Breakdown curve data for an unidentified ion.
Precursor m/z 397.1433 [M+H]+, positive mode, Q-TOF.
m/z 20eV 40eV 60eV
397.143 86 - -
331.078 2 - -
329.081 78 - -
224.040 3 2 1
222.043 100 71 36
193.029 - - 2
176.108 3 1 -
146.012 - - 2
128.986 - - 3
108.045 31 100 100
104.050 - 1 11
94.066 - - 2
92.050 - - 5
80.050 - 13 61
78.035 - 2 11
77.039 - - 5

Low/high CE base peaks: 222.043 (C10H9ClN3O+) / 108.045 (C6H6NO+).
Q: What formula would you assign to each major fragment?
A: 329.081 C16H14ClN4O2+; 222.043 C10H9ClN3O+; 108.045 C6H6NO+; 104.050 C7H6N+; 80.050 C5H6N+; 78.035 C5H4N+
Q: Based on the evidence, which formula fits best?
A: C21H21ClN4O2
Q: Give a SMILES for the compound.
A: O=c1c(Cl)c(NCc2cccnc2OC2CCCC2)cnn1-c1ccccc1
